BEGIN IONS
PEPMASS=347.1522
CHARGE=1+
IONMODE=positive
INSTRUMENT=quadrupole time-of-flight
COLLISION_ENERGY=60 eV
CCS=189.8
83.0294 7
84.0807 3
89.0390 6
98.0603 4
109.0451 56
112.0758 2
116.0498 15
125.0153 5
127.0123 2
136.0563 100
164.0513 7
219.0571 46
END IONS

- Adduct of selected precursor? [M+H]+
- From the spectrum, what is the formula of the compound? C17H19FN4O3
- Structure, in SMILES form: Cc1ccc(F)c(-n2cc(O)c(C(=O)NC3CCC(=O)N(C)C3)n2)c1
